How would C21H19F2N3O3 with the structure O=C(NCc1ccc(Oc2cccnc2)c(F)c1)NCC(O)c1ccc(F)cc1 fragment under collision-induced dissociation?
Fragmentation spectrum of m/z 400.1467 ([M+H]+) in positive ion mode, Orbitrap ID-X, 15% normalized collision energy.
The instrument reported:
400.1464 (19), 382.1360 (100), 245.0722 (56), 138.0706 (23)
